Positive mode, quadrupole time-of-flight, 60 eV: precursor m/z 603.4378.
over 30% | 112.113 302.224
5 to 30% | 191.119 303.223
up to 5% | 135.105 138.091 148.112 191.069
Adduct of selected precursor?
[2M+H]+
Which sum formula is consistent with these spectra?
C18H27N3O
Major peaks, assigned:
302.224 C18H28N3O+; 191.119 C11H15N2O+; 112.113 C7H14N+
Exam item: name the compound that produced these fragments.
N-[3-methyl-2-(pyridin-3-yl)butyl]-octahydrocyclopenta[c]pyrrole-2-carboxamide
Structure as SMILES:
CC(C)C(CNC(=O)N1CC2CCCC2C1)c1cccnc1
